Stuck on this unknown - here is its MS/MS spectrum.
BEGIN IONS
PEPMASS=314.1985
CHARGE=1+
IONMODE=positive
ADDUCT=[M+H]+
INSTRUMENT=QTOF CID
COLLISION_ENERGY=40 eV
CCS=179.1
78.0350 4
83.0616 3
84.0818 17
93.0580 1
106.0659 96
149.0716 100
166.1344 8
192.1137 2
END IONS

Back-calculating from [M+H]+, 314.1985 - 1.0073 yields a neutral mass of 313.1912 Da.
Only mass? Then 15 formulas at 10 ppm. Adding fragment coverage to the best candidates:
C14H24FN5O2 -0.6 ppm, 100%
C15H28N3O2P -2.2 ppm, 100%
C17H23N5O +3.1 ppm, 100%
C14H27N5OS -7.7 ppm, 100%
Equal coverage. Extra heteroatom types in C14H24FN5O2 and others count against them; C17H23N5O stands (+3.1 ppm, RDBE 9).
Reading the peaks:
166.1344 C9H16N3+, loss of C8H8N2O
149.0716 C8H9N2O+, loss of C9H15N3
106.0659 C7H8N+, loss of C10H16N4O
84.0818 C5H10N+, loss of C12H14N4O; tetrahydropyridinium (piperidine type)
78.0350 C5H4N+, loss of C12H20N4O
Parts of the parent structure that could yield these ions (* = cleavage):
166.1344 *N1CCC(n2cc(C)cn2)CC1
149.0716 *C(=O)NCCc1ccccn1
106.0659 *CCc1ccccn1
84.0818 *C1CCN(*)CC1
We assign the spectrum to 4-(4-methyl-1H-pyrazol-1-yl)-N-[2-(pyridin-2-yl)ethyl]piperidine-1-carboxamide, formula C17H23N5O, SMILES Cc1cnn(C2CCN(C(=O)NCCc3ccccn3)CC2)c1.
Isomers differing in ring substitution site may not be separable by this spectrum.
